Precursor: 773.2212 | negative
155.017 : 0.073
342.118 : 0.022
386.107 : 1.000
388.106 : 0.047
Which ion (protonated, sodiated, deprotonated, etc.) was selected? [2M-H]-
Anyone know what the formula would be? C20H21NO5S
Top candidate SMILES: c1cc(CS(=O)(=O)c2ccc(C)cc2)ccc1C(=O)N1CCCC1C(=O)O
Instrument: Bruker timsTOF Pro 2
Collision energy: 40 eV
CCS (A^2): 259.4
